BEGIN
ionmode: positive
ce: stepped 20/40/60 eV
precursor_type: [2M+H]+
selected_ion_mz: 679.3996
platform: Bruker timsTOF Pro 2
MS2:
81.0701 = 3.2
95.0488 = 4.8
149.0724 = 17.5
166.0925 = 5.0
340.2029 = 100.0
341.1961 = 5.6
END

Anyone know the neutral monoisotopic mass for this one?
339.1947
What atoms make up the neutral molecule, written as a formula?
C20H25N3O2
Enter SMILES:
O=C(NC1CCC(Oc2ccccc2)CC1)c1cc2n(n1)CCCC2
State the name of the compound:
N-[(1r,4r)-4-phenoxycyclohexyl]-4H,5H,6H,7H-pyrazolo[1,5-a]pyridine-2-carboxamide
